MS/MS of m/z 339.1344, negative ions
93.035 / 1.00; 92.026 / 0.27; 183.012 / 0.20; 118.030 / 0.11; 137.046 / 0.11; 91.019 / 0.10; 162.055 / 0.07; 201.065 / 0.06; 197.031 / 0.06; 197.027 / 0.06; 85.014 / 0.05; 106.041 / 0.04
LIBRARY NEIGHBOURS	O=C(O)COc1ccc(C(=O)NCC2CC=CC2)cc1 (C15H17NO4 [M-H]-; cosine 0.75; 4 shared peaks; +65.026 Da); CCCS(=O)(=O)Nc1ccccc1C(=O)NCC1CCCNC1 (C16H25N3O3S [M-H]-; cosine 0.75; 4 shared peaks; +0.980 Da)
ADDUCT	[M-H]-
FORMULA	C19H20N2O4
FRAGMENTS	201.065 C11H9N2O2-, 162.055 C9H8NO2-, 137.046 C7H7NO2-, 118.030 C7H4NO-, 106.041 C7H6O-, 93.035 C6H5O-, 92.026 C6H4O-, 91.019 C6H3O-
GROUPS	amide; lactam; alcohol; benzene ring
SMILES	O=C(NC(CO)Cc1ccccc1)c1ccc2c(c1)C(=O)NCCO2
NAME	N-(1-hydroxy-3-phenylpropan-2-yl)-5-oxo-2,3,4,5-tetrahydro-1,4-benzoxazepine-7-carboxamide
INSTRUMENT	Bruker timsTOF Pro 2
COLLISION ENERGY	60 eV
CCS	188.9
